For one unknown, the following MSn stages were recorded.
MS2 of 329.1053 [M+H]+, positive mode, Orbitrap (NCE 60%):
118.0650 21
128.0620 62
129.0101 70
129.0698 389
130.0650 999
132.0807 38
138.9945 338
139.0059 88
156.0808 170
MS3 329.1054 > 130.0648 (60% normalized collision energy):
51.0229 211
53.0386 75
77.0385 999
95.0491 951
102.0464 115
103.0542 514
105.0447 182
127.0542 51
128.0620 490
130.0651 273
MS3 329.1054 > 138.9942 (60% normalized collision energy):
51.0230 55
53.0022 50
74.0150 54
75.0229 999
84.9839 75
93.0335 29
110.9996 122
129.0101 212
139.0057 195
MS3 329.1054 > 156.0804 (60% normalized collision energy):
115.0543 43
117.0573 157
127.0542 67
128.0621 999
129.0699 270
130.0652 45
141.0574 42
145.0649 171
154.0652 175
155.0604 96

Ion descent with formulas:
C18H18ClN2O2+ -(C9H10ClNO2)-> C9H8N+
C18H18ClN2O2+ -(C11H14N2O)-> C7H4ClO+
C18H18ClN2O2+ -(C7H8ClNO2)-> C11H10N+
formula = C18H17ClN2O2
smiles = c1(CC(CO)NC(=O)c2ccc(Cl)cc2)c[nH]c2ccccc12
